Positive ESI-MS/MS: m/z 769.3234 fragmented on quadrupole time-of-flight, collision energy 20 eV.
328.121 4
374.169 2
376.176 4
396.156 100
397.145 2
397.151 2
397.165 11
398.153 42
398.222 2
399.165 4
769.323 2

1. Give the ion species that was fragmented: [2M+Na]+
2. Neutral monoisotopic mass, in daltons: 373.1669
3. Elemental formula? C19H24ClN5O
